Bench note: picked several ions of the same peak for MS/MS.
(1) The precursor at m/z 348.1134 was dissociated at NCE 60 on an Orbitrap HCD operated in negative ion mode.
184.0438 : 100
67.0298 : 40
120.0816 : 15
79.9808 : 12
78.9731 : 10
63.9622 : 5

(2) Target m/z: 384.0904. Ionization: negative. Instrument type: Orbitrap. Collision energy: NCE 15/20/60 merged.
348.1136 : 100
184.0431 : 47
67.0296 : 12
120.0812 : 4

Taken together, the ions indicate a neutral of 349.1207 from 348.1134 as [M-H]-; 349.1210 from 384.0904 as [M+Cl]-.
{"formula": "C15H19N5O3S", "fragments": "from the [M-H]- precursor, 184.0438 C8H10NO2S-; 79.9808 H2NO2S-; 78.9731 HNO2S-; 63.9622 O2S-", "smiles": "Cc1ccc(S(=O)(=O)NCc2nnc3n2CCN(C)C3=O)c(C)c1"}
